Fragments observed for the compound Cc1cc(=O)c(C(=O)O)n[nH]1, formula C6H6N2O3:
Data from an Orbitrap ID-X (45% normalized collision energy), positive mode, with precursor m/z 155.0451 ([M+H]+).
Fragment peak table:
strong (>30%): 53.0383 54.0336 109.0395 [C5H5N2O+] 127.0501 [C5H7N2O2+]
medium (5-30%): 53.0020 67.0175 67.0288 [C3H3N2+] 155.0451 [C6H7N2O3+]
weak (<5%): 42.0337 51.0227
